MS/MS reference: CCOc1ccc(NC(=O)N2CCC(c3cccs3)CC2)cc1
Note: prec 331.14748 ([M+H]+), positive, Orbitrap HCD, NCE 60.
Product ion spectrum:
• 84.08048; 100
• 56.04930; 42
• 97.01038; 39
• 168.08419; 19
• 55.05406; 19
• 108.04409; 19
• 151.05747; 17
• 166.03212; 12
